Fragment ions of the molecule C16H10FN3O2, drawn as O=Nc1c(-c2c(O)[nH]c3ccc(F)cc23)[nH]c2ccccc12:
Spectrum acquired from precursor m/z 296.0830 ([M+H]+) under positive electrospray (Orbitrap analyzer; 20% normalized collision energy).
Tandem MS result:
259.074 (22) (C16H9N3O+)
278.072 (13) (C16H9FN3O+)
279.080 (40) (C16H10FN3O+)
296.083 (100) (C16H11FN3O2+)
